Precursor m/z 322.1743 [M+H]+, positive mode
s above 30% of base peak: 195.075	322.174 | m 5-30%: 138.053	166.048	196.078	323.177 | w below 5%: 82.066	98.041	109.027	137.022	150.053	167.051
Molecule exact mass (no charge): 321.1664. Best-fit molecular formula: C14H22F3N3O2. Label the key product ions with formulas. 195.075 C7H10F3N2O+; 166.048 C6H7F3NO+; 150.053 C6H7F3N+; 138.053 C5H7F3N+; 137.022 C5H4F3O+. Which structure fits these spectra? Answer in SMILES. NC(=O)C1CN(CCC(=O)NC2CCCC2)CC1C(F)(F)F. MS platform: Bruker timsTOF Pro 2. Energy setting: 20/40/60 eV combined. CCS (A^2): 174.9.
